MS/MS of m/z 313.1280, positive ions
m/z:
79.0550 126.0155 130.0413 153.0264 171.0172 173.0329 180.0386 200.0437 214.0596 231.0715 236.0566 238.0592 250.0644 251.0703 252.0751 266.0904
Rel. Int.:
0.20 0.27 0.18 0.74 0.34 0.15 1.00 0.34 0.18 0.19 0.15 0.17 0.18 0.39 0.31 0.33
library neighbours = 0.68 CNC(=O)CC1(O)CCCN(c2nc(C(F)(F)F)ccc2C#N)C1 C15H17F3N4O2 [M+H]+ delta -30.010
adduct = [M+H]+
formula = C14H15F3N4O
fragments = 200.0437 C8H5F3N3+; 171.0172 C7H2F3N2+; 153.0264 C7H3F2N2+
smiles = N#Cc1ccc(C(F)(F)F)nc1N1CCCC(CC(N)=O)C1
instrument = Bruker timsTOF Pro 2
collision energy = 60 eV
ccs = 163.7
